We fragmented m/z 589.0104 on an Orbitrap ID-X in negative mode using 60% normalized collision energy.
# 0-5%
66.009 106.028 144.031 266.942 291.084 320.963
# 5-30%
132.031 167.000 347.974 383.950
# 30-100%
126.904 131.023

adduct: [M+HCOO]-
neutral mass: 544.0123
formula: C18H18ClIN6O4
fragments: 132.031 C5H2N5-, 131.023 C5HN5-, 126.904 I-
smiles: CNC(=O)C1OC(n2cnc3c(NCc4cccc(I)c4)nc(Cl)nc32)C(O)C1O
name: 2-Cl-IB-Meca
